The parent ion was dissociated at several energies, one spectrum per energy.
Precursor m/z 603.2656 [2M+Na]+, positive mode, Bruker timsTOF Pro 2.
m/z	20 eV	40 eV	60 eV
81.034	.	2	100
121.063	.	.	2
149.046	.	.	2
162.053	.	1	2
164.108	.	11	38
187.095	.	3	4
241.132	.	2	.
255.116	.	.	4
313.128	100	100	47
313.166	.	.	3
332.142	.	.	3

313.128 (C14H18N4NaO3+) dominates at low energy and 81.034 (C5H5O+) at high energy.
1. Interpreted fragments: 313.128 C14H18N4NaO3+; 164.108 C10H14NO+; 81.034 C5H5O+
2. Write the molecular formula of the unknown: C14H18N4O3
3. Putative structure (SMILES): COC(=O)c1cn(C2CCN(Cc3ccco3)CC2)nn1
4. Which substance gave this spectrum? methyl 1-{1-[(furan-2-yl)methyl]piperidin-4-yl}-1H-1,2,3-triazole-4-carboxylate
